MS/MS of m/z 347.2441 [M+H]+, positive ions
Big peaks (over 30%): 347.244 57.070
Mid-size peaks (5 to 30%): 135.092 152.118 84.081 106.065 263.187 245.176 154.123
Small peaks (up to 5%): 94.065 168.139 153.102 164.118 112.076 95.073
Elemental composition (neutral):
C19H30N4O2
Parent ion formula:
C19H31N4O2+
Which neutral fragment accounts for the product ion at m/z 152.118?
C11H17NO2
What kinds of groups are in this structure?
amide, pyridine, piperidine
Best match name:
N-{[6-(dimethylamino)pyridin-2-yl]methyl}-1-(2,2-dimethylpropanoyl)piperidine-3-carboxamide
Identify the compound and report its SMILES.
c1ccc(CNC(=O)C2CCCN(C(=O)C(C)(C)C)C2)nc1N(C)C
Which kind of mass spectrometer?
Orbitrap ID-X
Energy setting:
stepped or merged NCE 20/45/60
